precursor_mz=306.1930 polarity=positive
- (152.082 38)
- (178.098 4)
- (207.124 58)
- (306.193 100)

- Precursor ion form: [M+H]+
- Monoisotopic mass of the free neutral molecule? 305.1852
- Empirical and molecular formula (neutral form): C15H23N5O2
- What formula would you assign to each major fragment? 207.124 C10H15N4O+; 178.098 C9H12N3O+; 152.082 C7H10N3O+
- The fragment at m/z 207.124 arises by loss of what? C5H9NO
- Number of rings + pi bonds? 7
- Give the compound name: 2-[4-(6-methoxypyrimidin-4-yl)piperazin-1-yl]-1-(pyrrolidin-1-yl)ethan-1-one
- SMILES: COc1cc(N2CCN(CC(=O)N3CCCC3)CC2)ncn1
- Instrument: Orbitrap ID-X
- Which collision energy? 20% (normalized)
